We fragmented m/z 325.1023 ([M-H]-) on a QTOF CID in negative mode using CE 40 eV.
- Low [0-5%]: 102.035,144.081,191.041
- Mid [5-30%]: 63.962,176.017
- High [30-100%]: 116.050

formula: C18H18N2O2S
name: 1-(3-cyanophenyl)-N-(3-methyl-2,3-dihydro-1H-inden-1-yl)methanesulfonamide
smiles: CC1CC(NS(=O)(=O)Cc2cccc(C#N)c2)c2ccccc21
